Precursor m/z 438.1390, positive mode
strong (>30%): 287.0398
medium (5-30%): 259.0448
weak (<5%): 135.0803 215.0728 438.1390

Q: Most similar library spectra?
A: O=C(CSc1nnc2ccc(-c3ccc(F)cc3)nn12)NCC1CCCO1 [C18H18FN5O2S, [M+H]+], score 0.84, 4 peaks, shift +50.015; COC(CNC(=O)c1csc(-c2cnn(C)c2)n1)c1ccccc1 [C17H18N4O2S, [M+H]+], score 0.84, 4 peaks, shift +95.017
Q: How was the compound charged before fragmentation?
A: [M+H]+
Q: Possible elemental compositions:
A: C26H25Cl2NO (+0.9 ppm), C22H20FN5O2S (-1.0 ppm), C19H18F3N5O4 (+1.5 ppm); 111 CHNOPSFCl formulas within 5 ppm
Q: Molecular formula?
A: C22H20FN5O2S
Q: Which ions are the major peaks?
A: 287.0398 C13H8FN4OS+, 259.0448 C12H8FN4S+, 135.0803 C9H11O+
Q: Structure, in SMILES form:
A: COc1ccccc1CCNC(=O)CSc1nnc2ccc(-c3ccc(F)cc3)nn12
Q: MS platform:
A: Orbitrap ID-X
Q: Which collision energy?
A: 30% (normalized)
